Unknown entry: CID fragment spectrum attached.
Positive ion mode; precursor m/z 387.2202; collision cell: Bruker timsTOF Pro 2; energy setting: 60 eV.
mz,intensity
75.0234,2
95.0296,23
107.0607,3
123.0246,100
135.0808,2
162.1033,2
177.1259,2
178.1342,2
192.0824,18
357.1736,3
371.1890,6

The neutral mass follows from [M+H]+ as 387.2202 - 1.0073 = 386.2129 Da.
Of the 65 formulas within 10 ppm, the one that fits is C21H27FN4O2 (+2.9 ppm, RDBE 10).
Product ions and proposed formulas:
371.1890 C20H24FN4O2+, loss of CH4
192.0824 C11H11FNO+, loss of C10H17N3O
123.0246 C7H4FO+, loss of C14H24N4O
95.0296 C6H4F+, loss of C15H24N4O2
Which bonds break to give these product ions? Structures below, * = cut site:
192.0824 *CCN(CC*)C(=O)c1ccc(F)cc1
123.0246 *C(=O)c1ccc(F)cc1
95.0296 *c1ccc(F)cc1
Annotated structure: 2-tert-butyl-4-[4-(4-fluorobenzoyl)piperazin-1-yl]-6-(methoxymethyl)pyrimidine (C21H27FN4O2), COCc1cc(N2CCN(C(=O)c3ccc(F)cc3)CC2)nc(C(C)(C)C)n1
